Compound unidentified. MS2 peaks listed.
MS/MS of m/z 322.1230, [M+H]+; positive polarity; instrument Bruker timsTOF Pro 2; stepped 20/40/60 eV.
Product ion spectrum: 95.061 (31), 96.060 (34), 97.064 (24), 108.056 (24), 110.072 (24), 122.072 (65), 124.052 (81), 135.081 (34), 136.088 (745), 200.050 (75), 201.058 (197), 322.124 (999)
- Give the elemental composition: C15H19N3O3S
- Proposed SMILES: Cc1ccc(OCc2nnc3n2CCS(=O)(=O)CC3)cc1C
